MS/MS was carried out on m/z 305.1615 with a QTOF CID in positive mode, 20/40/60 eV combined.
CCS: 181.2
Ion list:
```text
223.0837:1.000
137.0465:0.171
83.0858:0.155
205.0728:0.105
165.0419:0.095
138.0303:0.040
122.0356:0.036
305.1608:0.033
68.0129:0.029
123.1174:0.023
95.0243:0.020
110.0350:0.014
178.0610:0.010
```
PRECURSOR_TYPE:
[M+H]+
Top-ranked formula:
C15H20N4O3
What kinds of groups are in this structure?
phenol, pyrimidine
Write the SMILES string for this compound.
CCC(OC1CCCCC1)c1nc(-c2cc(O)ncn2)no1
What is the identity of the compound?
6-{5-[1-(cyclohexyloxy)propyl]-1,2,4-oxadiazol-3-yl}pyrimidin-4-ol
